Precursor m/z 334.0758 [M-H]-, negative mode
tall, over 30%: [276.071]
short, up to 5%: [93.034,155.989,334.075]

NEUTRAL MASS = 335.0827
CANDIDATE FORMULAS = C16H17NO5S (+1.0 ppm), C9H14F5N5OS (-2.5 ppm), C17H18FNOS2 (+5.0 ppm), C13H16ClF2N3O3 (-5.2 ppm), C14H20ClFNO3P (-6.7 ppm); 79 CHNOPSFCl formulas within 10 ppm
FORMULA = C16H17NO5S
GROUPS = carboxylic acid; aniline nitrogen; sulfonamide; benzene ring
NAME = 2-{4-[(3,4-dimethylphenyl)sulfamoyl]phenoxy}acetic acid
SMILES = Cc1ccc(NS(=O)(=O)c2ccc(OCC(=O)O)cc2)cc1C
INSTRUMENT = Bruker timsTOF Pro 2
COLLISION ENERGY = 20 eV
CCS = 170.8
